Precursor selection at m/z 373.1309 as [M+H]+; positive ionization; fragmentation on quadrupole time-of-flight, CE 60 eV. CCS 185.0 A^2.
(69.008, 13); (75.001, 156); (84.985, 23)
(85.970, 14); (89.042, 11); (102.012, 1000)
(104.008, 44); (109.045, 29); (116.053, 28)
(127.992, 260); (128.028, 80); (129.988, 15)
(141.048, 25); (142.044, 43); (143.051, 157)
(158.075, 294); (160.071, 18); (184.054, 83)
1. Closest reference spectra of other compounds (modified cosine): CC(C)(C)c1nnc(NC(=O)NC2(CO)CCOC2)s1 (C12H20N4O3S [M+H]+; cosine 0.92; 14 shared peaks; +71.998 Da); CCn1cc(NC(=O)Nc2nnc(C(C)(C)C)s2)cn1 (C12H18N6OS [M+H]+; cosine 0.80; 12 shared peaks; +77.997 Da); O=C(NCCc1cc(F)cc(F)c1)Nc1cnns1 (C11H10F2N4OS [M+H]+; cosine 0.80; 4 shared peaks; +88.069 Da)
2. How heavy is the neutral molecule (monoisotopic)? 372.1232
3. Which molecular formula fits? C16H19F3N4OS
4. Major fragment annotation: 184.054 C7H10N3OS+; 158.075 C6H12N3S+; 127.992 C3H2N3OS+; 102.012 C2H4N3S+
5. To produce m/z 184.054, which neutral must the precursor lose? C9H10F3N
6. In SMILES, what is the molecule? CC(C)(C)c1nnc(NC(=O)NC(Cc2ccccc2)C(F)(F)F)s1
